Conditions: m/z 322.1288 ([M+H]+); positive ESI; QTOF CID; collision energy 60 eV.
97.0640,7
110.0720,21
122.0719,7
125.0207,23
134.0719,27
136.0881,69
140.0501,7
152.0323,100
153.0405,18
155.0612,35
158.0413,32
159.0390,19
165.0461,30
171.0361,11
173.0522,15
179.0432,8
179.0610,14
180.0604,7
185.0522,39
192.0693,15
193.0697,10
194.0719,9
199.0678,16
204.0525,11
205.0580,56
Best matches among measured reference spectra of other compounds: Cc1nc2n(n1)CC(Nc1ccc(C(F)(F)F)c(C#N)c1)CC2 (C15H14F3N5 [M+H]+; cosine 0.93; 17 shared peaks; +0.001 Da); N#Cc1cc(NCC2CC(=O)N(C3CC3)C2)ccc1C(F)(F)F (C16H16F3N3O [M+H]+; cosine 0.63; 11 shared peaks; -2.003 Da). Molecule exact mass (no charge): 321.1201. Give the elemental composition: C15H14F3N5. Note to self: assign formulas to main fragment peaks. 205.0580 C11H7F2N2+; 185.0522 C11H6FN2+; 155.0612 C10H7N2+; 152.0323 C8H4F2N+; 136.0881 C7H10N3+. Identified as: 3-({2-methyl-5H,6H,7H,8H-[1,2,4]triazolo[1,5-a]pyridin-6-yl}amino)-4-(trifluoromethyl)benzonitrile. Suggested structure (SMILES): Cc1nc2n(n1)CC(Nc1cc(C#N)ccc1C(F)(F)F)CC2.
